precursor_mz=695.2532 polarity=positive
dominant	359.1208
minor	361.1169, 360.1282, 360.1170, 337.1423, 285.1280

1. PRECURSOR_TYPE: [2M+Na]+
2. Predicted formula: C16H20N2O6
3. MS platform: Bruker timsTOF Pro 2
4. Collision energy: 20 eV
5. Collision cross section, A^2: 248.1
